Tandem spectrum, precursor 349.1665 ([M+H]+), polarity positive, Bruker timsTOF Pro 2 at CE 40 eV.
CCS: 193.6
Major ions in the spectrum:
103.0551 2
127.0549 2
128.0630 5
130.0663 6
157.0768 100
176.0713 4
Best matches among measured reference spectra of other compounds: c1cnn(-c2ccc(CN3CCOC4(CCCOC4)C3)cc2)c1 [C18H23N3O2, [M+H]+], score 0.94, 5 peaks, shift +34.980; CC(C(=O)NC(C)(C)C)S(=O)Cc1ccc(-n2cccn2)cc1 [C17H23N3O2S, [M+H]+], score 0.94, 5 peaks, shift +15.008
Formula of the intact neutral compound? C20H20N4O2
Which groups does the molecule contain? amide, benzene ring, pyridine, pyrazole
Best-matching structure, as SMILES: O=C(NCc1ccc(-n2cccn2)cc1)c1cc2c([nH]c1=O)CCCC2
Compound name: 2-oxo-N-{[4-(1H-pyrazol-1-yl)phenyl]methyl}-1,2,5,6,7,8-hexahydroquinoline-3-carboxamide
